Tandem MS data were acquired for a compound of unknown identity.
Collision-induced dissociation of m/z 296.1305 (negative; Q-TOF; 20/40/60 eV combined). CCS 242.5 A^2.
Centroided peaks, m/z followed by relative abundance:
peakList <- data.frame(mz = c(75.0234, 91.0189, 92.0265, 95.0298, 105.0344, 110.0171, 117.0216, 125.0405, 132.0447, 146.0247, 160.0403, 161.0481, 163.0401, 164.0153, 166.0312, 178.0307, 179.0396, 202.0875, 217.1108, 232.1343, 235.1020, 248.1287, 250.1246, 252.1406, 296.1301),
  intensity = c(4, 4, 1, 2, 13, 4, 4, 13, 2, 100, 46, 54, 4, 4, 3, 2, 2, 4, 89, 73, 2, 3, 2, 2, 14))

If [M-H]- is correct, the neutral compound is 296.1305 + 1.0073 = 297.1378 Da.
25 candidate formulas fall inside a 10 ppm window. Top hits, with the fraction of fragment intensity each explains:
C15H20FNO4 +0.5 ppm, 100%
C18H19NO3 +4.3 ppm, 100%
C11H16FN7O2 +9.5 ppm, 100%
Tie-break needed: C15H20FNO4 = C18H19NO3 on fragment coverage. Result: C15H20FNO4 (+0.5 ppm, RDBE 6).
Product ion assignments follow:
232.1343 C14H18NO2-, loss of CHFO2
217.1108 C13H15NO2-, loss of C2H4FO2
164.0153 C8H3FNO2-, loss of C7H16O2
161.0481 C9H7NO2-, loss of C6H12FO2
160.0403 C9H6NO2-, loss of C6H13FO2
146.0247 C8H4NO2-, loss of C7H15FO2
125.0405 C7H6FO-, loss of C8H13NO3
105.0344 C7H5O-, loss of C8H14FNO3
75.0234 C6H3-, loss of C9H16FNO4
Observed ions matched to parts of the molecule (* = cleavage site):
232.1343 *CN(CC(C)(C)C)C(=O)c1ccc(OC)cc1*
217.1108 *c1cc(OC)ccc1C(=O)N(*)CC(C)(C)C
164.0153 *N(*)C(=O)c1ccc(OC)cc1F
125.0405 *c1ccc(OC)cc1F
Annotated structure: 2-[N-(2,2-dimethylpropyl)-1-(2-fluoro-4-methoxyphenyl)formamido]acetic acid (C15H20FNO4), COc1ccc(C(=O)N(CC(=O)O)CC(C)(C)C)c(F)c1
